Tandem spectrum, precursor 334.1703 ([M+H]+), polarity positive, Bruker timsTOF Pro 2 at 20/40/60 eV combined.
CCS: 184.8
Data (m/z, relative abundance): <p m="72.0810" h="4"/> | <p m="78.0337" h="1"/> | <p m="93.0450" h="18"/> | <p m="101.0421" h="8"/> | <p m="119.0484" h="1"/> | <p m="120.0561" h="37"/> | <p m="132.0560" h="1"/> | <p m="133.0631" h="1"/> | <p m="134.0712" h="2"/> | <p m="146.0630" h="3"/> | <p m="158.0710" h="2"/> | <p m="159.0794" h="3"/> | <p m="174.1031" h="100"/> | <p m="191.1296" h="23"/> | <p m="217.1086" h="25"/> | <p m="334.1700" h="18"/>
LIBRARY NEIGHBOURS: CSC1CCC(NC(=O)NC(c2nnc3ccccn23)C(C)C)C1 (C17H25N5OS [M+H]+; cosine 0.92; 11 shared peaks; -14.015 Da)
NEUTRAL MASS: 333.1623
FORMULA: C16H23N5OS
FRAGMENTS: 217.1086 C11H13N4O+, 191.1296 C10H15N4+, 174.1031 C10H12N3+, 120.0561 C6H6N3+, 101.0421 C5H9S+, 93.0450 C5H5N2+, 72.0810 C4H10N+
RDBE: 8
NAME: 3-(2-methyl-1-{[1,2,4]triazolo[4,3-a]pyridin-3-yl}propyl)-1-(thian-3-yl)urea
SMILES: CC(C)C(NC(=O)NC1CCCSC1)c1nnc2ccccn12
